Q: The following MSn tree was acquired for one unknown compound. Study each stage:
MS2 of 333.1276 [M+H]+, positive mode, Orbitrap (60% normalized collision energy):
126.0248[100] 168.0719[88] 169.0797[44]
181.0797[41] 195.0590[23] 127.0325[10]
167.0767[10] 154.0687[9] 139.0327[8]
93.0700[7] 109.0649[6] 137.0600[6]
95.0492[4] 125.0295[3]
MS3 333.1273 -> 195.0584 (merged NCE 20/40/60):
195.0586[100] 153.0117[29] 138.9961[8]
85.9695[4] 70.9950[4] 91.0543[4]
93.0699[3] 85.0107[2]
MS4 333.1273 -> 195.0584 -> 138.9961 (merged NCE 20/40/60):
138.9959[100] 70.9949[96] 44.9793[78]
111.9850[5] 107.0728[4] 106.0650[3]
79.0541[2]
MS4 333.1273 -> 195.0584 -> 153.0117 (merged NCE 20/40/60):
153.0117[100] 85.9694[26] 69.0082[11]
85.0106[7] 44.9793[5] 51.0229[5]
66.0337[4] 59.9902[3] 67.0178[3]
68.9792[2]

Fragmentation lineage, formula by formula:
C17H21N2O3S+ -(C8H10O2)-> C9H11N2OS+ -(C4H8)-> C5H3N2OS+
C17H21N2O3S+ -(C8H10O2)-> C9H11N2OS+ -(C3H6)-> C6H5N2OS+
{"formula": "C17H20N2O3S", "smiles": "COc1ccc(OCC(=O)Nc2nc3c(s2)CC(C)CC3)cc1"}
